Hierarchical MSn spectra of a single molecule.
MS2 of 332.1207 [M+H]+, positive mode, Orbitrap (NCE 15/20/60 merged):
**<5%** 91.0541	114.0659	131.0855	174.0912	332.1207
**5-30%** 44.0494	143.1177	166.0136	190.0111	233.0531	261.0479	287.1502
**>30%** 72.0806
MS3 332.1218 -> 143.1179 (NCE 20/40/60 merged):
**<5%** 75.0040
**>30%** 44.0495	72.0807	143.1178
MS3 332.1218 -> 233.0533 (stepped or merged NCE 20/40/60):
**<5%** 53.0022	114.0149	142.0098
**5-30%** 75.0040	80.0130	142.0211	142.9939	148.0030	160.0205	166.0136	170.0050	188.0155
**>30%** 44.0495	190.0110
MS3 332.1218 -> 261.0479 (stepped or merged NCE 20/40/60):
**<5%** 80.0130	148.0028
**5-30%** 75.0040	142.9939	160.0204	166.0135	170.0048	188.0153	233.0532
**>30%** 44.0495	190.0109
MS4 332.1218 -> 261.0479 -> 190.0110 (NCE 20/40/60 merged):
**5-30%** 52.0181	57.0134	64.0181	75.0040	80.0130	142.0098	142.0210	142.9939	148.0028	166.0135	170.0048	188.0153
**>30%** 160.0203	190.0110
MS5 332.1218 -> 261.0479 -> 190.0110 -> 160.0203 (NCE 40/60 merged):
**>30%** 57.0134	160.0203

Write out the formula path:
C14H17F3N3O3+ -(C7H2F3NO2)-> C7H15N2O+
C14H17F3N3O3+ -(C5H9NO)-> C9H8F3N2O2+
C14H17F3N3O3+ -(C4H9N)-> C10H8F3N2O3+ -(C3H5NO)-> C7H3F3NO2+
Identify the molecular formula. C14H16F3N3O3. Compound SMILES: CC(NC(=O)c1c[nH]c(=O)c(C(F)(F)F)c1)C(=O)N1CCCC1.
